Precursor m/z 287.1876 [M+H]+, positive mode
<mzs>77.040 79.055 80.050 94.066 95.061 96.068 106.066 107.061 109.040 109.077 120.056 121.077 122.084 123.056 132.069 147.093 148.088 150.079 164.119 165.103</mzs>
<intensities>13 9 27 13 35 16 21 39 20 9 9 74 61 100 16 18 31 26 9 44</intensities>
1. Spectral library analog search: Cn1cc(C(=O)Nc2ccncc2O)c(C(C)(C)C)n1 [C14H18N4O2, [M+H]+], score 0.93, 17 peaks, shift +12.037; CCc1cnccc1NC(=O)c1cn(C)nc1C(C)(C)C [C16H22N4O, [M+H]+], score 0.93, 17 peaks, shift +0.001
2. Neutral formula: C16H22N4O
3. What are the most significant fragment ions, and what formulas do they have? 165.103 C9H13N2O+, 123.056 C6H7N2O+, 122.084 C7H10N2+, 121.077 C7H9N2+, 107.061 C6H7N2+
4. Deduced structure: CCN(C(=O)c1cn(C)nc1C(C)(C)C)c1ccncc1
5. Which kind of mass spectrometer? Bruker timsTOF Pro 2
6. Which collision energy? 60 eV
